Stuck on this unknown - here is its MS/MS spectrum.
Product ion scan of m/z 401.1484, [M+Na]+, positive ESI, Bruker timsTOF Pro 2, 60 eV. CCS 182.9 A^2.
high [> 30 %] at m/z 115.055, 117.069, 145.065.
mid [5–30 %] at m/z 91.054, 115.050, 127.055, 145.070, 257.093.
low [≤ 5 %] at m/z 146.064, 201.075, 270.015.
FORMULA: C22H22N2O4
SMILES: CC(NC(=O)COc1cccc(N2CCCC2=O)c1)c1cc2ccccc2o1
